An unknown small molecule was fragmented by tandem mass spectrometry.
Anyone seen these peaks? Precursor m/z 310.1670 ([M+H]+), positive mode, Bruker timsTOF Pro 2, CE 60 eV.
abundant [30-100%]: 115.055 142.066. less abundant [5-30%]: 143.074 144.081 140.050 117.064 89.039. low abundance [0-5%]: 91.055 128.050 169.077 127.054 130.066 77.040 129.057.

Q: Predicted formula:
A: C17H19N5O
Q: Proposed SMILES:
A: c1ccc2ncc(CN3CCOC(Cn4ccnn4)C3)cc2c1
